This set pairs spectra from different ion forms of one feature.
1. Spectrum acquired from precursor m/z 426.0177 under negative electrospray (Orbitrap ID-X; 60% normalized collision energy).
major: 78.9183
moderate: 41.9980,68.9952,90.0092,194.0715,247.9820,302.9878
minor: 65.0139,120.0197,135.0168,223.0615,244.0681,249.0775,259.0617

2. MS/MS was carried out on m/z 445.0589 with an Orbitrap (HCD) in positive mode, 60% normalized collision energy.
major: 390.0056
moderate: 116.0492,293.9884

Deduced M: 427.0250 from 426.0177 as [M-H]-, 427.0251 from 445.0589 as [M+NH4]+.
formula: C16H13BrF3N5O
fragments: from the [M+NH4]+ precursor, 116.0492 C8H6N+
smiles: N#CCNC(=O)c1nn2c(c1Br)NC(c1ccccc1)CC2C(F)(F)F
